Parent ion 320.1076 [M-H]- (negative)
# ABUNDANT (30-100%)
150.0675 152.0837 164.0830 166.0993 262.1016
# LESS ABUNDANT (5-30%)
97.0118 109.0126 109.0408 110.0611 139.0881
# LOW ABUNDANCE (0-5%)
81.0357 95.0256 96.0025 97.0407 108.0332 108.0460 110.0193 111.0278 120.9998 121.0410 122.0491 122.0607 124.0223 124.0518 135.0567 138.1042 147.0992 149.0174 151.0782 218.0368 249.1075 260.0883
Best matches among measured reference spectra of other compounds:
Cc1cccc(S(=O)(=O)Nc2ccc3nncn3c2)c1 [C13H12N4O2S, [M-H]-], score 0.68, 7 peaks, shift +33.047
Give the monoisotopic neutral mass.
321.1147
Neutral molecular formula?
C15H19N3O3S
Exercise: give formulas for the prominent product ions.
262.1016 C13H16N3OS-; 166.0993 C8H12N3O-; 164.0830 C8H10N3O-; 152.0837 C7H10N3O-; 150.0675 C7H8N3O-; 139.0881 C7H11N2O-; 109.0126 C6H5S-; 97.0118 C5H5S-
The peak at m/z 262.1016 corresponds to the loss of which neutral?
C2H2O2
Calculate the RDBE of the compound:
8
Output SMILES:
Cc1noc(C2CCCN(Cc3cc(C(=O)O)sc3C)C2)n1
Which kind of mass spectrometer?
Bruker timsTOF Pro 2
Collision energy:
40 eV
Collision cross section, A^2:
251.2
